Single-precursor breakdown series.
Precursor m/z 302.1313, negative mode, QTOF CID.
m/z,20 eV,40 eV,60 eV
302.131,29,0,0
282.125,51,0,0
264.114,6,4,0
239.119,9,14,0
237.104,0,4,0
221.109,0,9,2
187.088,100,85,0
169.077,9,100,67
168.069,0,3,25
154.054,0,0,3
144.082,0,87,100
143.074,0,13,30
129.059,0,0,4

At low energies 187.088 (C11H11N2O-) dominates the spectrum; 144.082 (C10H10N-) does so at high energies.
ADDUCT: [M-H]-
FORMULA: C16H18FN3O2
SMILES: Cc1cc(C)c2cc(C(=O)N3CC(F)CC3C(N)=O)[nH]c2c1
